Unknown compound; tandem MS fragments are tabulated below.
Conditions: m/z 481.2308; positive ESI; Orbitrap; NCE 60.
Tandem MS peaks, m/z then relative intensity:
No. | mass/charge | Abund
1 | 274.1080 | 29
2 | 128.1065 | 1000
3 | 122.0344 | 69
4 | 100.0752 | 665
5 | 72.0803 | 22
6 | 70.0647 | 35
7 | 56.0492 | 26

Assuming [M+H]+, what neutral mass results? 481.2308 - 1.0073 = 480.2235 Da.
Mass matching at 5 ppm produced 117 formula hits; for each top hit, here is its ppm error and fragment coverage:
C25H31F3N2O4 -0.1 ppm, 100%
C23H28N8O4 +0.4 ppm, 100%
C19H33FN4O9 +0.8 ppm, 100%
C17H34Cl2N10O2 -1.7 ppm, 100%
C15H32N10O6S +1.7 ppm, 100%
Candidate C23H28N8O4 preferred (+0.4 ppm, RDBE 14); candidates such as C25H31F3N2O4 achieve the same coverage only with more heteroatom kinds.
Reading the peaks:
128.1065 C7H14NO+, loss of C16H15N7O3
122.0344 C5H4N3O+, loss of C18H25N5O3
100.0752 C5H10NO+, loss of C18H19N7O3; methylene-morpholinium
70.0647 C4H8N+, loss of C19H21N7O4
Thus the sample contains Copanlisib (C23H28N8O4), drawn as COc1c(OCCCN2CCOCC2)ccc2c3n(c(=NC(=O)c4cnc(N)nc4)nc12)CCN3.
